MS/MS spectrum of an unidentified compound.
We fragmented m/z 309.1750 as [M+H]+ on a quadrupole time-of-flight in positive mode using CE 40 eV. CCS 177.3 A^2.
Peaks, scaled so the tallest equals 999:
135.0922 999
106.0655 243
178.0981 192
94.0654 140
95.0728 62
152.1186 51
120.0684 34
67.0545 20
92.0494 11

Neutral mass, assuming [M+H]+: 309.1750 - 1.0073 = 308.1677 Da.
Formula: C15H24N4OS, +2.1 ppm, RDBE 6 (one of 22 candidates at 10 ppm).
Major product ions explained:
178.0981 C9H12N3O+, loss of C6H13NS
152.1186 C8H14N3+, loss of C7H11NOS
135.0922 C8H11N2+, loss of C7H14N2OS
120.0684 C7H8N2+, loss of C8H17N2OS
106.0655 C7H8N+, loss of C8H17N3OS
95.0728 C6H9N+, loss of C9H16N3OS
94.0654 C6H8N+, loss of C9H17N3OS
Output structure CSC1CCC(NC(=O)NCc2cccc(N(C)C)n2)C1, formula C15H24N4OS.
Stereochemistry: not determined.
